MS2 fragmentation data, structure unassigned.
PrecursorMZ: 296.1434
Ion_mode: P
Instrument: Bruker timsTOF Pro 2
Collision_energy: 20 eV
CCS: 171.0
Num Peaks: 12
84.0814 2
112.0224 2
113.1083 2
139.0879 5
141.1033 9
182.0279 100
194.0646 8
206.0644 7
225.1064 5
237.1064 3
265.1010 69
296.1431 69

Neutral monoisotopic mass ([M+H]+): 296.1434 - 1.0073 = 295.1361 Da
Mass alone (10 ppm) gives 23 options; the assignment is C14H21N3O2S, error +2.3 ppm, RDBE 6.
Explained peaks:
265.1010 C13H17N2O2S+, loss of methylamine (CH5N)
237.1064 C12H17N2OS+, loss of C2H5NO
225.1064 C11H17N2OS+, loss of C3H5NO
206.0644 C11H12NOS+, loss of C3H10N2O
194.0646 C10H12NOS+, loss of C4H10N2O
182.0279 C8H8NO2S+, loss of C6H14N2
141.1033 C7H13N2O+, loss of C7H9NOS
139.0879 C7H11N2O+, loss of C7H11NOS
Annotated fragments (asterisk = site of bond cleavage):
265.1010 *C1CCCN(C(=O)c2ccc(CNC(C)=O)s2)C1
237.1064 *Cc1ccc(C(=O)N2CCCC(NC)C2)s1
225.1064 *c1ccc(C(=O)N2CCCC(NC)C2)s1
206.0644 *Cc1ccc(C(=O)N2CCCC(*)C2)s1
Structure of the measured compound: N-({5-[3-(methylamino)piperidine-1-carbonyl]thiophen-2-yl}methyl)acetamide, C14H21N3O2S, CNC1CCCN(C(=O)c2ccc(CNC(C)=O)s2)C1.
